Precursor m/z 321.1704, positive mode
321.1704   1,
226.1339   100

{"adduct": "[M+H]+", "neutral_mass": "320.1637", "formula": "C19H20N4O", "fragments": "226.1339 C14H16N3+", "groups": "benzene ring, pyridine, piperidine, pyrimidine", "smiles": "c1ccc2c(N3CCCC(COc4ccncc4)C3)ncnc2c1", "instrument": "Orbitrap ID-X", "collision_energy": "20% (normalized)"}
